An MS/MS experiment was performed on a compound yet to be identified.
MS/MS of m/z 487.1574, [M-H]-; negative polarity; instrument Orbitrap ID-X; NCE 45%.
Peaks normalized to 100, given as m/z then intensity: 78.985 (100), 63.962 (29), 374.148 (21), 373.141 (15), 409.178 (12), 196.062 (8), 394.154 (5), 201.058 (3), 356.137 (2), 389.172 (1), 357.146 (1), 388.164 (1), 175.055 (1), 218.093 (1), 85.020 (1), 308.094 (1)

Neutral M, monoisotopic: 488.1642. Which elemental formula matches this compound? C22H25FN6O4S. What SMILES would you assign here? COc1cc(N2CCOCC2)ccc1Nc1ncc(F)c(Nc2ccccc2NS(C)(=O)=O)n1.
